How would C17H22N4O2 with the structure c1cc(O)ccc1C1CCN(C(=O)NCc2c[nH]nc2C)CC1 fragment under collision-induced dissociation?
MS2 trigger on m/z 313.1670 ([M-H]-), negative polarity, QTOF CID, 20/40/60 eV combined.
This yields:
{(219.114,100) [C12H15N2O2-] (176.108,39) [C11H14NO-] (270.162,33) (313.167,14) [C17H21N4O2-] (119.050,7) [C8H7O-] (132.058,3)}
Ion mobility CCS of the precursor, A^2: 171.0
